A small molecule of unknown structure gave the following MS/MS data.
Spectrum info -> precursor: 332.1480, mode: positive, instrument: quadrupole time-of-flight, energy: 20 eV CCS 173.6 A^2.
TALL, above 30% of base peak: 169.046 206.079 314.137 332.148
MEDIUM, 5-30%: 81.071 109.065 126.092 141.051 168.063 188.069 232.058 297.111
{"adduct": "[M+H]+", "formula": "C16H20F3NO3", "smiles": "O=C(NC(CO)c1ccccc1C(F)(F)F)C1(O)CCCCC1"}
